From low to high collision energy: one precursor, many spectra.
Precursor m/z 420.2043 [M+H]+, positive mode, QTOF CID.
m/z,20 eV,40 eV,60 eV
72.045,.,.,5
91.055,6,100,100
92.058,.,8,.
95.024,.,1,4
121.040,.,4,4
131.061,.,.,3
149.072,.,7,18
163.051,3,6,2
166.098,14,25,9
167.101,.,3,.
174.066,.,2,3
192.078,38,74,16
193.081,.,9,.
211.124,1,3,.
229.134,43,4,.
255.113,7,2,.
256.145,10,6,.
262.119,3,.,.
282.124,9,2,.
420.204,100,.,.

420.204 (C23H26N5O3+) dominates at low energy and 91.055 (C7H7+) at high energy.
Question: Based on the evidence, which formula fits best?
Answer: C23H25N5O3
Question: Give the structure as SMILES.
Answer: CN(C)C(=O)c1ccnc(NC(=O)C2CCOC2c2ccnn2Cc2ccccc2)c1
